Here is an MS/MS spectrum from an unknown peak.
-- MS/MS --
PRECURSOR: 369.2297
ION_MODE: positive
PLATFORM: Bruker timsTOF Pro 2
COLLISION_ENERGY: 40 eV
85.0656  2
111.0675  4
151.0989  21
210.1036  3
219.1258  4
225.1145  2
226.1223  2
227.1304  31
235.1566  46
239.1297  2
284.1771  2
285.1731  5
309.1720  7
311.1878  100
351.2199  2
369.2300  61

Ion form [M+H]+; neutral M computed as 369.2297 - 1.0073 = 368.2224.
Elemental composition C21H28N4O2 (+3.3 ppm, RDBE 10), picked from 39 formulas within 10 ppm.
Subformula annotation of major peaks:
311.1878 C18H23N4O+, loss of C3H6O
309.1720 C18H21N4O+, loss of C3H8O
235.1566 C12H19N4O+, loss of C9H10O
227.1304 C13H15N4+, loss of C8H14O2
151.0989 C7H11N4+, loss of C14H18O2
The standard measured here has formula C21H28N4O2 and structure c1cccc(C2CN(c3nccc(NC4CCCOC4)n3)C(C)CO2)c1C.
